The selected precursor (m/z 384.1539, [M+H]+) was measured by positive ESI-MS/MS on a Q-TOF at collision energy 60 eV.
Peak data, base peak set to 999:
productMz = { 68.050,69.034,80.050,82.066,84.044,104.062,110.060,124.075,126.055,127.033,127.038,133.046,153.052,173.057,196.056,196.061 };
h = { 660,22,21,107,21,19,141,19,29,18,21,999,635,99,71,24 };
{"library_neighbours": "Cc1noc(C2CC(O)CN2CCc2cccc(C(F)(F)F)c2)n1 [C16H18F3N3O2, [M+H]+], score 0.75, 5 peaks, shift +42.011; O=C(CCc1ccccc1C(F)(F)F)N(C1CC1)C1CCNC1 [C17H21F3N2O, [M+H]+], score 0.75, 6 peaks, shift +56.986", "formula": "C18H20F3N3O3", "groups": "amide, benzene ring, trifluoromethyl", "smiles": "Cc1noc(C)c1CN(C)C(=O)C(=O)NC(C)c1cccc(C(F)(F)F)c1", "name": "N-[(3,5-dimethyl-1,2-oxazol-4-yl)methyl]-N-methyl-N'-{1-[3-(trifluoromethyl)phenyl]ethyl}ethanediamide"}
